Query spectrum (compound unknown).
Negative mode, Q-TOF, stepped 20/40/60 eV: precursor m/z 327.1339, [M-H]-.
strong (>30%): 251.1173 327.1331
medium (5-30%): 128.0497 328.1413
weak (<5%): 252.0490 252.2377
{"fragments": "251.1173 C16H15N2O-, 128.0497 C9H6N-", "formula": "C18H20N2O4", "rdbe": "10", "groups": "carboxylic acid, amide, methoxy, benzene ring, pyridine, piperidine", "smiles": "COCC1(C(=O)O)CCCN(C(=O)c2cccc3cccnc23)C1", "name": "3-(methoxymethyl)-1-(quinoline-8-carbonyl)piperidine-3-carboxylic acid"}
